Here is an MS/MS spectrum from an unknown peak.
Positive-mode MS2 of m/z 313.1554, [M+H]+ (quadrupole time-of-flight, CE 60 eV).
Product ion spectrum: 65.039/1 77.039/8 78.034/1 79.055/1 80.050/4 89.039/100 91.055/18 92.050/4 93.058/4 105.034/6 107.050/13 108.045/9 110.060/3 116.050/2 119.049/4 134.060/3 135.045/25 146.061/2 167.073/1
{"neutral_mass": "312.1474", "precursor_ion": "C18H21N2O3+", "fragments": "135.045 C8H7O2+, 91.055 C7H7+, 89.039 C7H5+", "diagnostic_ions": "105.034 = benzoyl; 91.055 = benzyl/tropylium; 77.039 = phenyl", "formula": "C18H20N2O3", "rdbe": "10", "groups": "amide; alcohol; benzene ring; pyridine; pyrrolidine", "smiles": "O=C(c1cccc(CO)c1)N1CCC(OCc2ccncc2)C1"}
